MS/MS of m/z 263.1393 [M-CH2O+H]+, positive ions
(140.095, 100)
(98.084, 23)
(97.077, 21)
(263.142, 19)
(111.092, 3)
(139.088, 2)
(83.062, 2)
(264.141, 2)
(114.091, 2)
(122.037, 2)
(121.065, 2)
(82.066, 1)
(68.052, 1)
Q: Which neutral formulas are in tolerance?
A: C15H20N2O4 (+1.0 ppm), C13H25O5P (-4.7 ppm), C6H19F3N8S (+7.0 ppm), C15H20F4O (-8.4 ppm), C15H21ClN4 (-9.9 ppm); 23 CHNOPSFCl formulas within 10 ppm
Q: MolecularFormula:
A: C15H20N2O4
Q: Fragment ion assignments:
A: 140.095 C7H12N2O+; 98.084 C5H10N2+; 97.077 C5H9N2+
Q: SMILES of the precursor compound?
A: CN(CC(=O)N1CCc2occc2C1C(=O)O)C1CCC1
Q: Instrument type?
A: Bruker timsTOF Pro 2
Q: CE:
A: 20 eV
Q: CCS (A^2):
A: 178.6
